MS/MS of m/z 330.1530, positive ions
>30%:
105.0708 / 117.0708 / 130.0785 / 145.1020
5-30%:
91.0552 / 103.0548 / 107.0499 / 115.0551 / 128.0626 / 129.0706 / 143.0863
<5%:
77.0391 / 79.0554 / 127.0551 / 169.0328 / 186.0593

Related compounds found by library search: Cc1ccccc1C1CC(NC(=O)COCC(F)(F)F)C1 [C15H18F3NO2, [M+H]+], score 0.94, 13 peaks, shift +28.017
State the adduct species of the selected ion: [M+H]+
Q: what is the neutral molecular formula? C19H23NO2S
Signature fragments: 91.0552 = benzyl/tropylium; 77.0391 = phenyl
Please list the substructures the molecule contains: sulfone; secondary amine; benzene ring
Output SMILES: Cc1ccccc1C1CC(NCc2ccc(S(C)(=O)=O)cc2)C1
State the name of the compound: N-[(4-methanesulfonylphenyl)methyl]-3-(2-methylphenyl)cyclobutan-1-amine
Instrument: Bruker timsTOF Pro 2
Which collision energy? 40 eV
CCS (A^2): 182.6
